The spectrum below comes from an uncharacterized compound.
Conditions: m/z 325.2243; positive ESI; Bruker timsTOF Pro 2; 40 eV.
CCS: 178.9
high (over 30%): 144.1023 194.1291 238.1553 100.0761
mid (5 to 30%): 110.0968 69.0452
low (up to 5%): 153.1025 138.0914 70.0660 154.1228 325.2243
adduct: [M+H]+
neutral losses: C4H9NO (morpholine) to 238.1553
formula: C16H28N4O3
smiles: Cc1noc(C2(C)CCN(CC(O)CN3CCOCC3)CC2)n1
